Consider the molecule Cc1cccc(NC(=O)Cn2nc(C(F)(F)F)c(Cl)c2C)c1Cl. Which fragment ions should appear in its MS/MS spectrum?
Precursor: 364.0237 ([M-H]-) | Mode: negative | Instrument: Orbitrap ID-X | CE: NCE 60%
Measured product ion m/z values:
strong (>30%): 182.9931
medium (5-30%): 68.9951 127.9900
weak (<5%): 140.0262 161.0236 194.9933 197.0085 227.0499
